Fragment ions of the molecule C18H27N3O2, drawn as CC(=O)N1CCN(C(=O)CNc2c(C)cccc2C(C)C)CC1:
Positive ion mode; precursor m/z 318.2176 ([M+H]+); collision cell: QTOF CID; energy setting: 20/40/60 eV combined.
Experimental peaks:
(162.128,999)
(318.218,794)
(147.105,771)
(120.081,639)
(276.171,308)
(146.097,282)
(129.103,241)
(132.081,230)
(134.097,176)
(87.092,122)
(91.055,111)
